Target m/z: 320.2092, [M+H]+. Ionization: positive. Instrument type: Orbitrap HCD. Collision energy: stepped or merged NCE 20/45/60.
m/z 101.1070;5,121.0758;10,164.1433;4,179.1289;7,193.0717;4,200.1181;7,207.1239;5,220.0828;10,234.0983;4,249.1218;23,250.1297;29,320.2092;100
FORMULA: C16H25N5O2
FRAGMENTS: 250.1297 C11H16N5O2+, 249.1218 C11H15N5O2+, 234.0983 C10H12N5O2+, 220.0828 C9H10N5O2+, 207.1239 C10H15N4O+, 193.0717 C8H9N4O2+, 179.1289 C9H15N4+
SMILES: CCCCCn1c(N2CCCCC2)nc2c1c(=O)[nH]c(=O)n2C
NAME: 3-methyl-7-pentyl-8-piperidin-1-ylpurine-2,6-dione
